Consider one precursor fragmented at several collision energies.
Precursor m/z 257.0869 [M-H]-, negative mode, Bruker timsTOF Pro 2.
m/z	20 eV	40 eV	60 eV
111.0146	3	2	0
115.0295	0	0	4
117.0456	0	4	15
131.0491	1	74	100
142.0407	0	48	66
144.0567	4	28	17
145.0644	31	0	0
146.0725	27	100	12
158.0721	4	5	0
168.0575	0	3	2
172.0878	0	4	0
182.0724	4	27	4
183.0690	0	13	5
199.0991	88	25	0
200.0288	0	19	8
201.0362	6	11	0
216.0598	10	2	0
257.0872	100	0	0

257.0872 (C13H13N4S-) rules the low-energy spectrum, and 131.0491 (C7H5N3-) rules the high-energy one.
Identify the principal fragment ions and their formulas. 146.0725 C8H8N3-; 145.0644 C8H7N3-; 144.0567 C8H6N3-; 142.0407 C8H4N3-; 131.0491 C7H5N3-; 117.0456 C7H5N2-. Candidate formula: C13H14N4S. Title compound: N-methyl-N-[(2-methyl-1,3-thiazol-5-yl)methyl]-1H-1,3-benzodiazol-2-amine. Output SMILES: Cc1ncc(CN(C)c2nc3ccccc3[nH]2)s1.
